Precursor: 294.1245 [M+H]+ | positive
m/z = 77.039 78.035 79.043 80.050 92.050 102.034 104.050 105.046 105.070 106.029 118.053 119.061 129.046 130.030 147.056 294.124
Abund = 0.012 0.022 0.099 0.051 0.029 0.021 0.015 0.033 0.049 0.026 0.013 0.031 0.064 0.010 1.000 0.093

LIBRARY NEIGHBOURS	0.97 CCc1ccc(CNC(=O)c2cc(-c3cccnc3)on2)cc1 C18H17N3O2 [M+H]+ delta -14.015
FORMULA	C17H15N3O2
FRAGMENTS	147.056 C8H7N2O+, 129.046 C8H5N2+, 105.070 C8H9+, 80.050 C5H6N+, 79.043 C5H5N+
SMILES	Cc1ccc(CNC(=O)c2cc(-c3cccnc3)on2)cc1
INSTRUMENT	Bruker timsTOF Pro 2
COLLISION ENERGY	stepped 20/40/60 eV
CCS	186.9
